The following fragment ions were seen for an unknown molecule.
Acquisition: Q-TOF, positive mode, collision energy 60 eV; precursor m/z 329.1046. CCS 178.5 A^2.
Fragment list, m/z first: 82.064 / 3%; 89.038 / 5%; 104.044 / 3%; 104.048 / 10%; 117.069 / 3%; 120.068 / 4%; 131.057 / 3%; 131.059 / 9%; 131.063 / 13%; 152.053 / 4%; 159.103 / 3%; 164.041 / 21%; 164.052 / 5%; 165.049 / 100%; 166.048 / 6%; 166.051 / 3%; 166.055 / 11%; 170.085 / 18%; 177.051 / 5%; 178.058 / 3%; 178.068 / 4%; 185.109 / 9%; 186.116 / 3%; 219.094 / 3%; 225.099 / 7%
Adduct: [M+Na]+
Formula: C14H18N4O2S
Groups: amide, nitrile, urea, thioether, pyridine
Smiles: Cc1cc(C)c(C#N)c(SC(C(=O)NC(N)=O)C(C)C)n1
